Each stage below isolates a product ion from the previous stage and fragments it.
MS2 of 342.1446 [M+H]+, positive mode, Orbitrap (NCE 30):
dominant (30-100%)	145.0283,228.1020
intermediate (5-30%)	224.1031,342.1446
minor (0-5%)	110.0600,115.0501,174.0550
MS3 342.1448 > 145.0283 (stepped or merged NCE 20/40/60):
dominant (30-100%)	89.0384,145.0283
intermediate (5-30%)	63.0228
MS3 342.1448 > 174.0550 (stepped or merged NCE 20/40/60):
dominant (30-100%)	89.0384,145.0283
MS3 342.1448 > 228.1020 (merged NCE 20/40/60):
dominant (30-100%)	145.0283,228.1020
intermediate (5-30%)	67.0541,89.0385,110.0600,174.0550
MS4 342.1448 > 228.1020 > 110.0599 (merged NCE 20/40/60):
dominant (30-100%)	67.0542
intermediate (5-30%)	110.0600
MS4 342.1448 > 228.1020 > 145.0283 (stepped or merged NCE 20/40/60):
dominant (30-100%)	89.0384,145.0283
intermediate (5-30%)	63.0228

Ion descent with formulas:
C18H20N3O4+ -(C9H15N3O2)-> C9H5O2+
C18H20N3O4+ -(C8H12N2O2)-> C10H8NO2+
C18H20N3O4+ -(C4H6N2O2)-> C14H14NO2+ -(C8H6O)-> C6H8NO+
C18H20N3O4+ -(C4H6N2O2)-> C14H14NO2+ -(C5H9N)-> C9H5O2+
Best-fit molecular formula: C18H19N3O4
Any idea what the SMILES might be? CN1C(=O)CN(C2CCN(C(=O)c3cc4ccccc4o3)CC2)C1=O
